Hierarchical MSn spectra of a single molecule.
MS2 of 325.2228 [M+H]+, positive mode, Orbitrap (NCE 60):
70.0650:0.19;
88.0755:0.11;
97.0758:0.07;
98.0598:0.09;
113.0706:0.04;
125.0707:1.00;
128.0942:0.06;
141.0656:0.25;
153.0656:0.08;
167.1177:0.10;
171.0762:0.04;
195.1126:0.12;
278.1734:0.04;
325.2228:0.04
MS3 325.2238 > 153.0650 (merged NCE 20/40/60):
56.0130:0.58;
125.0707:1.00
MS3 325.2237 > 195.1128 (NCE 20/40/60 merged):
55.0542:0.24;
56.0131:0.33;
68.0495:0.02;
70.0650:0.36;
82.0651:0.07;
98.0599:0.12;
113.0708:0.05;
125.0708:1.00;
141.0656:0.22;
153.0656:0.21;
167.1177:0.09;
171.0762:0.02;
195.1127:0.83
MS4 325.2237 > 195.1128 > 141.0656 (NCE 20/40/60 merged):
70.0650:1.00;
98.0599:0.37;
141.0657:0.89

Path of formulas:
C16H29N4O3+ -(C9H20N2O)-> C7H9N2O2+
C16H29N4O3+ -(C6H14N2O)-> C10H15N2O2+ -(C4H6)-> C6H9N2O2+
Question: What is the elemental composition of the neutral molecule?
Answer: C16H28N4O3
Question: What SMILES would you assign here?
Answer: O=C1C2CCCN2C(=O)N1CCCCN1CCN(CCO)CC1
Question: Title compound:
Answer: 2-{4-[4-(2-hydroxyethyl)-1-piperazinyl]butyl}tetrahydro-1H-pyrrolo[1,2-c]imidazole-1,3(2H)-dione
